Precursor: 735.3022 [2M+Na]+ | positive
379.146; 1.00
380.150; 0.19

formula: C20H24N2O2S
rdbe: 10
instrument: Bruker timsTOF Pro 2
collision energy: 40 eV
ccs: 266.4
